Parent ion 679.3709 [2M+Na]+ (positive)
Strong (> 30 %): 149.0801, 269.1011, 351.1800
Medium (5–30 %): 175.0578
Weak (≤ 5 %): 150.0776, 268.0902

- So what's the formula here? C18H24N4O2
- Fragment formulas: 351.1800 C18H24N4NaO2+, 269.1011 C12H14N4NaO2+, 149.0801 C5H10N4Na+
- Moieties: amide; benzene ring
- Deduced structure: Cc1nnc(CNC(=O)c2ccccc2OC2CCCCC2)n1C
- Which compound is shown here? 2-(cyclohexyloxy)-N-[(4,5-dimethyl-4H-1,2,4-triazol-3-yl)methyl]benzamide
- Instrument: Bruker timsTOF Pro 2
- Which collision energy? 60 eV
- CCS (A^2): 266.1
